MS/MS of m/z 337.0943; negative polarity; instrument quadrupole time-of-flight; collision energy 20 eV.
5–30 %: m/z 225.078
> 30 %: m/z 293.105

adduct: [M-H]-
formula: C17H14N4O4
smiles: O=C(O)c1ccc(C(=O)Nc2cccc(-c3nc(C4CC4)n[nH]3)c2)o1
name: 5-{[3-(3-cyclopropyl-1H-1,2,4-triazol-5-yl)phenyl]carbamoyl}furan-2-carboxylic acid
